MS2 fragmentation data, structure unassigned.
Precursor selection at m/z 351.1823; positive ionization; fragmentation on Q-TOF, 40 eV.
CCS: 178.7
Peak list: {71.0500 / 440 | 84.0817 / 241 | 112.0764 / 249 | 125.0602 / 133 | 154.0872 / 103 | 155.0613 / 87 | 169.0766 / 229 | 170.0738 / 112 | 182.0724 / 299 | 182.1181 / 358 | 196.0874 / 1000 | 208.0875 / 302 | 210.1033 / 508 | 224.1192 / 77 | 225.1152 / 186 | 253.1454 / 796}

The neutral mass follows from [M+H]+ as 351.1823 - 1.0073 = 350.1750 Da.
Candidate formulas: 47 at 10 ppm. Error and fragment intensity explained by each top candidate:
C20H22N4O2 +2.1 ppm, 100%
C18H27N2O3P -2.6 ppm, 100%
C10H20F2N10O2 +3.3 ppm, 98%
Tie-break: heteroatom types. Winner C20H22N4O2 (+2.1 ppm, RDBE 12); runner-up C18H27N2O3P needs more element kinds.
The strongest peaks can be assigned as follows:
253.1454 C15H17N4+, loss of C5H6O2
210.1033 C13H12N3+, loss of C7H11NO2
196.0874 C12H10N3+, loss of C8H13NO2
182.1181 C10H16NO2+, loss of C10H7N3
71.0500 C4H7O+, loss of C16H16N4O
Substructure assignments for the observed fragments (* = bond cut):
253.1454 *N1CCCN(c2c(C#N)cnc3ccccc23)CC1
182.1181 *CCCN(CC*)C(=O)C1CCCO1
71.0500 *C1CCCO1
Taken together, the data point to 4-[4-(oxolane-2-carbonyl)-1,4-diazepan-1-yl]quinoline-3-carbonitrile (C20H22N4O2; c1ccc2c(N3CCCN(C(=O)C4CCCO4)CC3)c(C#N)cnc2c1).
